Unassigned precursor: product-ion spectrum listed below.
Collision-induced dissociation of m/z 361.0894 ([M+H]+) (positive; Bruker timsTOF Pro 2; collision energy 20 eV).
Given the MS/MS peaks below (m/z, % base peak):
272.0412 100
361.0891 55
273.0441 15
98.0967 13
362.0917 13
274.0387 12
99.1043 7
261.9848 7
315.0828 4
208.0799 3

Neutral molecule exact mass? 360.0814. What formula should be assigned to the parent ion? C14H21N2O5S2+. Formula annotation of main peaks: 315.0828 C13H19N2O3S2+, 272.0412 C11H14NO3S2+, 261.9848 C8H8NO5S2+, 99.1043 C6H13N+, 98.0967 C6H12N+. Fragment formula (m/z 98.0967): C6H12N+. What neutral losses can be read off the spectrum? CH2O2 (formic acid (or H2O + CO)) to 315.0828. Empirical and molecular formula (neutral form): C14H20N2O5S2. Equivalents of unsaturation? 6. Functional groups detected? carboxylic acid, amide, sulfonamide, piperidine, thiophene. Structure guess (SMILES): CC1CCN(S(=O)(=O)c2ccc(C(=O)NC(C)C(=O)O)s2)CC1.
